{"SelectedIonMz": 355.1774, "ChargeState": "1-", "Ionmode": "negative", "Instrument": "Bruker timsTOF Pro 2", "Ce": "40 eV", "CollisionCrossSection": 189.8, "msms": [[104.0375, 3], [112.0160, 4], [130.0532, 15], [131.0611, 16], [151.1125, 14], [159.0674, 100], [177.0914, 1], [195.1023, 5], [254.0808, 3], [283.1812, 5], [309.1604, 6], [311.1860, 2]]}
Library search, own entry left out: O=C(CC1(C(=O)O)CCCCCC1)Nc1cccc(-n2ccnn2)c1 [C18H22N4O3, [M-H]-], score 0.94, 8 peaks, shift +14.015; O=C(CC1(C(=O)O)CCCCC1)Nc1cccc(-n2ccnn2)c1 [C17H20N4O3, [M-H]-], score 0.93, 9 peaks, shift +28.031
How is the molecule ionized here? [M-H]-
How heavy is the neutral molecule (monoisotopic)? 356.1848
Based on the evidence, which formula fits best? C19H24N4O3
Deduced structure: C(C)(CC(=O)O)(C(=O)Nc1cccc(-n2ccnn2)c1)C1CCCCC1
